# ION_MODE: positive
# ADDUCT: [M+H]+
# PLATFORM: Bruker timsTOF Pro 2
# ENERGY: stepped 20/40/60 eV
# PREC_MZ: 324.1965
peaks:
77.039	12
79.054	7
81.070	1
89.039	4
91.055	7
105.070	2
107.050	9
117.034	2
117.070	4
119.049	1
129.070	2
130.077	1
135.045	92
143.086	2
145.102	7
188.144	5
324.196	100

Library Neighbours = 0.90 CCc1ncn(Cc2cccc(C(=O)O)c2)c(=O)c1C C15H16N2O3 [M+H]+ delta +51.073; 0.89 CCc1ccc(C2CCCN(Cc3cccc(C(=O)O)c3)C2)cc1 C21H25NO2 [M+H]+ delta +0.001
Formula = C21H25NO2
Precursor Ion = C21H26NO2+
Diagnostic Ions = 91.055 = benzyl/tropylium; 77.039 = phenyl
Groups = carboxylic acid; tertiary amine; benzene ring
Smiles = CC1(c2ccccc2)CCCN(Cc2cccc(C(=O)O)c2)CC1
